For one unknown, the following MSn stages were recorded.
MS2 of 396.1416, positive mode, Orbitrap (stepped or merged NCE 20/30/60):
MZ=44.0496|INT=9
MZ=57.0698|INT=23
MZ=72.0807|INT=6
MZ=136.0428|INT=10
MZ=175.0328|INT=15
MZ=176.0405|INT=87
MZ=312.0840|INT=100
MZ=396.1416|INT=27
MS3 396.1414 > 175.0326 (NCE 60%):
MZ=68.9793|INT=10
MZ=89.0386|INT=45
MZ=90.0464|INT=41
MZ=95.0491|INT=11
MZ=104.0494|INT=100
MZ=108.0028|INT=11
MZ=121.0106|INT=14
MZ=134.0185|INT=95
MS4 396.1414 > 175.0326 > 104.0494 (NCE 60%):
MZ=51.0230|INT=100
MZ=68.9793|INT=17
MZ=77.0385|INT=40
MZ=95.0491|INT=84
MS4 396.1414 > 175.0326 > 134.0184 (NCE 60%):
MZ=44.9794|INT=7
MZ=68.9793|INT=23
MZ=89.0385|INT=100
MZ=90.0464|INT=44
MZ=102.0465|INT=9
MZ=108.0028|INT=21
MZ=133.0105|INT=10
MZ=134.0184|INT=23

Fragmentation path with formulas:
C18H26N3O3S2+ -(C9H19NO3S)-> C9H7N2S+ -(CHN2)-> C8H6S+
Which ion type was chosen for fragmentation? [M+H]+. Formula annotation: C18H25N3O3S2. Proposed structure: CCC(C)C(=O)Nc1nc(-c2ccc(S(=O)(=O)N(CC)CC)cc2)cs1. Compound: FASN-IN-1.
